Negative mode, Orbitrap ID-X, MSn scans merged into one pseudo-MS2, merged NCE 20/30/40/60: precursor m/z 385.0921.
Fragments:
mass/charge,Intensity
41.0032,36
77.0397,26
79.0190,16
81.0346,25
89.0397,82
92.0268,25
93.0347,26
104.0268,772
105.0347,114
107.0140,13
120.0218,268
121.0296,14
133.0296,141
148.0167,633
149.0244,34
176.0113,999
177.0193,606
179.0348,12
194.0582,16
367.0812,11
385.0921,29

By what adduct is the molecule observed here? [M-H]-
Suggest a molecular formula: C20H18O8
Which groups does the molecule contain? phenol; alcohol; methoxy; benzene ring
Compound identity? Moluccanin
Structure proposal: COc1cc(C2Oc3cc4oc(=O)ccc4cc3OC2CO)cc(OC)c1O
Which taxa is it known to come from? Aleurites moluccanus
